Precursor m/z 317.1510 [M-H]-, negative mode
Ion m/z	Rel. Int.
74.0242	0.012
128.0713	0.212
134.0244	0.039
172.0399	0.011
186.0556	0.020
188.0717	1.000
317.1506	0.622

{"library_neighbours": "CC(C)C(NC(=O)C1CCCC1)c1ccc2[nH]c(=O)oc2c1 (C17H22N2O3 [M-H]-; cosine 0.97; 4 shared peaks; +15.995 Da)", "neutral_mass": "318.1580", "formula": "C17H22N2O4", "fragments": "188.0717 C11H10NO2-, 134.0244 C7H4NO2-, 128.0713 C6H10NO2-", "smiles": "CC(C)C(NC(=O)COCC1CC1)c1ccc2[nH]c(=O)oc2c1", "instrument": "Bruker timsTOF Pro 2", "collision_energy": "20/40/60 eV combined", "ccs": "263.5"}
